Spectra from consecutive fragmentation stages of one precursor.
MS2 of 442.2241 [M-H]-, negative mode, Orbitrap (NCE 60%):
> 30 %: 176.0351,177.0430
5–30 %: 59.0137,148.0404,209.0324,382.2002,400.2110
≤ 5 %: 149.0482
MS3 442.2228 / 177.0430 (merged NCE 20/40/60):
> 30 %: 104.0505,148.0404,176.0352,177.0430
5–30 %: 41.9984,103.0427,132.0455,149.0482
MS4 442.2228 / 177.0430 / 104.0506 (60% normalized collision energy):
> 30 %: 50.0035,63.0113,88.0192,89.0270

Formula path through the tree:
C25H32NO6-, minus C16H25O3 gives C9H7NO3-, minus C2HO3 gives C7H6N-
Formula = C25H33NO6
Name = Stachyin A
Smiles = CC(=O)OC1CC2(C)C(CCC(C)C23Cc2c(O)cc4c(c2O3)CNC4=O)C(C)(C)C1O
